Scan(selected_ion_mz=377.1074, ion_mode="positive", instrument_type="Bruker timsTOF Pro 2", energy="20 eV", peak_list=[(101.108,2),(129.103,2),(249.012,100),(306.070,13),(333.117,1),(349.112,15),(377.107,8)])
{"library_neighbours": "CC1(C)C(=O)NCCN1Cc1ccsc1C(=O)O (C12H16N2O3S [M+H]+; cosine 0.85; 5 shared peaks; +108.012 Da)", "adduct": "[M+H]+", "candidate_formulas": "C19H18ClFN2O3 (+3.0 ppm), C8H17F5N4O7 (-4.3 ppm), C11H19F3N4O5S (-7.2 ppm), C9H13F5N8O3 (-7.9 ppm); 144 CHNOPSFCl formulas within 10 ppm", "formula": "C19H18ClFN2O3", "neutral_losses": "CO (carbon monoxide) to 349.112", "groups": "amide; lactam; benzene ring; aryl fluoride; aryl chloride", "smiles": "CC1C(=O)NCCCN1C(=O)c1cc(Cl)ccc1Oc1ccc(F)cc1"}
